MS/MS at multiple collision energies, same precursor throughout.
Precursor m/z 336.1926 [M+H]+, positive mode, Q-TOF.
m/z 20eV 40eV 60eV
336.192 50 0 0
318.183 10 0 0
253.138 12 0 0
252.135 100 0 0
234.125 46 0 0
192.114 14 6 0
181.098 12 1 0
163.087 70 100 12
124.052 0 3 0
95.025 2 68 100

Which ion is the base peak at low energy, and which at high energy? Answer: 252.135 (C12H18N3O3+) and 95.025 (C4H3N2O+), respectively.
Q: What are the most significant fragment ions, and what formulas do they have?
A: 318.183 C17H24N3O3+, 252.135 C12H18N3O3+, 234.125 C12H16N3O2+, 192.114 C10H14N3O+, 163.087 C9H11N2O+, 95.025 C4H3N2O+
Q: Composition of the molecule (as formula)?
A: C17H25N3O4
Q: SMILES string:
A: O=C(O)CCN(C(=O)c1ccn(C2CCCC2)n1)C1CCOCC1
